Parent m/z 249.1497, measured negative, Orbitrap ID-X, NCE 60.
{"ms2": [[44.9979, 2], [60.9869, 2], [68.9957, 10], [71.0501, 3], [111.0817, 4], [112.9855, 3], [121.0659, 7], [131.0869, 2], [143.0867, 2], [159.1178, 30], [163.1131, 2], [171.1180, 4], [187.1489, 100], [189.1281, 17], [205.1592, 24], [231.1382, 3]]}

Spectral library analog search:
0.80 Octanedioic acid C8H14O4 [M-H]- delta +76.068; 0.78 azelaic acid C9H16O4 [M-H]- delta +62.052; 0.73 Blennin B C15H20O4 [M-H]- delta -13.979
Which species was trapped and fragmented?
[M-H]-
Candidate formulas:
C15H22O3 (+0.3 ppm), C13H24F2S (+1.2 ppm), C8H22N6OS (-2.4 ppm); 6 CHNOPSFCl formulas within 5 ppm
Neutral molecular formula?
C15H22O3
Parent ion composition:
C15H21O3-
What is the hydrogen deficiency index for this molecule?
5
Report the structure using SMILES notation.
CC1CCC2C(C(=O)O)=CC3(O)CC(C)(C)CC123
